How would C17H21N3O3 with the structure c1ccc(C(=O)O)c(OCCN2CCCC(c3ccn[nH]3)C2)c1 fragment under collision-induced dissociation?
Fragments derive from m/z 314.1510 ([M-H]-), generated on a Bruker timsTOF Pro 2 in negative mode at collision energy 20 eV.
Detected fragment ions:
93.035;1000,137.024;231,176.120;58,270.161;157,
314.150;692
